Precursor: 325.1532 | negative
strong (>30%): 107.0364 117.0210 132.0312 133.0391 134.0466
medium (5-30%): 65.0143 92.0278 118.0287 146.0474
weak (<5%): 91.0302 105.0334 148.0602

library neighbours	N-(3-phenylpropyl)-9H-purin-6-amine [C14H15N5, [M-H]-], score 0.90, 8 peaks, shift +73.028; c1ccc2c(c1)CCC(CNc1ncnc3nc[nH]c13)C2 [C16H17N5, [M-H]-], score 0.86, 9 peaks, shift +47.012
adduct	[M-H]-
neutral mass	326.1604
candidate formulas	C15H18N8O (+0.4 ppm), C12H27FN4OS2 (-1.7 ppm), C12H19FN8O2 (-3.1 ppm), C10H24FN6O3P (-8.2 ppm); 38 CHNOPSFCl formulas within 10 ppm
formula	C15H18N8O
fragments	146.0474 C6H4N5-; 134.0466 C5H4N5-; 133.0391 C7H5N2O-; 132.0312 C5H2N5-; 117.0210 C5HN4-; 91.0302 C5H3N2-; 65.0143 C3HN2-
groups	lactam, pyrazole, pyrimidine
smiles	CN1C(=O)CC(CNc2ncnc3[nH]ncc23)C1c1cnn(C)c1
instrument	Bruker timsTOF Pro 2
collision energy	60 eV
ccs	174.6
